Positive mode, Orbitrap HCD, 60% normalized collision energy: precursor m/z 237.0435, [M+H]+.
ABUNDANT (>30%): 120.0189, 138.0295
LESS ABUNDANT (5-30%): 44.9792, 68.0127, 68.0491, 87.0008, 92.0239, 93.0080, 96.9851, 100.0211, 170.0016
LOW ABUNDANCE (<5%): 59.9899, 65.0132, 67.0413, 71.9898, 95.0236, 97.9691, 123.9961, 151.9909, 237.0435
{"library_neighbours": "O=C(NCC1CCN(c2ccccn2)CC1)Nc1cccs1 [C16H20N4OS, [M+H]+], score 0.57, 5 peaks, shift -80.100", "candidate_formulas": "C6H6F2N4O4 (+2.2 ppm), C9H8N4O2S (-2.4 ppm), C7H2F2N8 (-3.5 ppm); 12 CHNOPSFCl formulas within 5 ppm", "formula": "C9H8N4O2S", "smiles": "c1(-n2cnc(C(=O)O)c2)nc(C2CC2)ns1"}
